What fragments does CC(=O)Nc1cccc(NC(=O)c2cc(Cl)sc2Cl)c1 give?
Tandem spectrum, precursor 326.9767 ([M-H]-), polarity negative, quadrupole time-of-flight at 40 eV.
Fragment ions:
mzs = [114.9417, 133.0409, 175.0513]
intensities = [100, 44, 29]
